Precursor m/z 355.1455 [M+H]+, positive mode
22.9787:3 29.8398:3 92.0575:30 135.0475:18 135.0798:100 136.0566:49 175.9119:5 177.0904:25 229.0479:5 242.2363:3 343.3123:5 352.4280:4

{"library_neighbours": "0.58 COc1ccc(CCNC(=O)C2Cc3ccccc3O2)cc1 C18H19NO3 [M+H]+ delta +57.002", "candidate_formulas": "C20H19FN2O3 (+0.7 ppm), C8H22F3N6O4P (-2.8 ppm), C14H20FN6O2P (+3.6 ppm), C12H26N4O4S2 (-3.7 ppm), C10H23N6O6P (-9.7 ppm); 75 CHNOPSFCl formulas within 10 ppm", "formula": "C20H19FN2O3", "smiles": "COC(=O)CC(NC(=O)c1cc2cc(F)ccc2[nH]1)c1ccc(C)cc1", "instrument": "Bruker timsTOF Pro 2", "collision_energy": "stepped 20/40/60 eV", "ccs": "271.9"}
